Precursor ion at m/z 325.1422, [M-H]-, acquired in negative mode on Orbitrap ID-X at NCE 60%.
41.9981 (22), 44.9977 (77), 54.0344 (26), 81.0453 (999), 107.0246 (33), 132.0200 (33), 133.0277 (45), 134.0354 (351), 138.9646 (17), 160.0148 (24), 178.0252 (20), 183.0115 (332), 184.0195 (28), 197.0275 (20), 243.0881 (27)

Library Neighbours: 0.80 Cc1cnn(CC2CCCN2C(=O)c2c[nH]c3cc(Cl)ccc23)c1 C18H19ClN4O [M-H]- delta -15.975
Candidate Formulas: C16H18N6O2 (+1.1 ppm), C8H19F5N6O2 (+1.6 ppm), C13H19FN6O3 (-2.4 ppm), C11H19ClN10 (+3.7 ppm), C14H28FO3PS (+4.3 ppm); 23 CHNOPSFCl formulas within 5 ppm
Formula: C16H18N6O2
Precursor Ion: C16H17N6O2-
Fragments: 132.0200 C6H2N3O-, 81.0453 C4H5N2-
